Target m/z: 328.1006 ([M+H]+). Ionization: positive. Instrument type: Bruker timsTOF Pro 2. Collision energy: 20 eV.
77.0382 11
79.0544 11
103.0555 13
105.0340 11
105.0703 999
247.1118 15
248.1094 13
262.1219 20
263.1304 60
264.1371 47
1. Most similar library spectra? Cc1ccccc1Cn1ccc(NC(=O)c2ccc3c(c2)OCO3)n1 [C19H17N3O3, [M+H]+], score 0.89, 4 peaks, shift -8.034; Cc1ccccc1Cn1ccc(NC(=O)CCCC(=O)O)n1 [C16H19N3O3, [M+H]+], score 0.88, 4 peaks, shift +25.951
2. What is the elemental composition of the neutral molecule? C18H17NO3S
3. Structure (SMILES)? Cc1ccc(CS(=O)(=O)Cc2cc(-c3ccccc3)on2)cc1
